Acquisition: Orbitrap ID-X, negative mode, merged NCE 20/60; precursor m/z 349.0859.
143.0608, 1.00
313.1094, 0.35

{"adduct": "[M+Cl]-", "neutral_mass": "314.1168", "formula": "C19H14N4O", "neutral_losses": "ClH (hydrogen chloride) to 313.1094", "class": "Quinolines and derivatives", "smiles": "O=C(Nc1ccc2ncccc2c1)Nc1ccc2ncccc2c1", "name": "1,3-Di-6-quinolylurea"}
